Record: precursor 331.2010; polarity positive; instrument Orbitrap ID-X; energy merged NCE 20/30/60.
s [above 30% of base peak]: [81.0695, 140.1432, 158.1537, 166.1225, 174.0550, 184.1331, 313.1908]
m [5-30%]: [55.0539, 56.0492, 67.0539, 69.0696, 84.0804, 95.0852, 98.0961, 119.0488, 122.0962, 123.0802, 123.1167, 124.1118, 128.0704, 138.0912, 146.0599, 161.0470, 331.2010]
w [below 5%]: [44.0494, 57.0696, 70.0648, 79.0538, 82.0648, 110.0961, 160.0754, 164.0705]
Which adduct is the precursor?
[M+H]+
What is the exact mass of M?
330.1943
Calculated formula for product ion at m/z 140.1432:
C9H18N+
What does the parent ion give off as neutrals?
H2O (water) to 313.1908
Any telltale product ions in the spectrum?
84.0804 = tetrahydropyridinium (piperidine type)
What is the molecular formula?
C19H26N2O3
Ring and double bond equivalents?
8
Deduced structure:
COc1ccc2[nH]c(C(=O)N3CCC(CC(C)(C)O)CC3)cc2c1
